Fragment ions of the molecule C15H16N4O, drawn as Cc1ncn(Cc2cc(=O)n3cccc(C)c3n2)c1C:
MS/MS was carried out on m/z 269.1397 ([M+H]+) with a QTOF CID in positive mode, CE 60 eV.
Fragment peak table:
m/z: 145.077 144.069 133.077 119.061 117.058 109.077 95.061 92.051
I: 53 20 10 90 12 17 12 100
